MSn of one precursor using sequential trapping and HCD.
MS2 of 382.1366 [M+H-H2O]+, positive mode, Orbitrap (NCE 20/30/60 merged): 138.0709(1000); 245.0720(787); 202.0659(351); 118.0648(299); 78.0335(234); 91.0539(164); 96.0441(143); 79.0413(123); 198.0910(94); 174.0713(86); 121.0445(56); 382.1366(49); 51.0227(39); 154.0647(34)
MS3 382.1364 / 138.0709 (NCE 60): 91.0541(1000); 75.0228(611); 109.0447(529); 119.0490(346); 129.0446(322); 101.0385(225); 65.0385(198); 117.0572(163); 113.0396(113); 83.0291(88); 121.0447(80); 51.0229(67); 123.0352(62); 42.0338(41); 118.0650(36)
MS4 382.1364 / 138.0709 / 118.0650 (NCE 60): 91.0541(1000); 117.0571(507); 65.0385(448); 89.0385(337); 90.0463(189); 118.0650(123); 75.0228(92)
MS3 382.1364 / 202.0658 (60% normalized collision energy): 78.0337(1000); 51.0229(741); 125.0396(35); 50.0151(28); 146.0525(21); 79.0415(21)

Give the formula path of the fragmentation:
C21H18F2N3O2+, minus C13H9FN2O2 gives C8H9FN+, minus FH gives C8H8N+
C21H18F2N3O2+, minus C9H9FN2O gives C12H9FNO+
Neutral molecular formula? C21H19F2N3O3. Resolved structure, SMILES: c1c(CNC(=O)NCC(O)c2ccc(F)cc2)ccc(Oc2cccnc2)c1F.
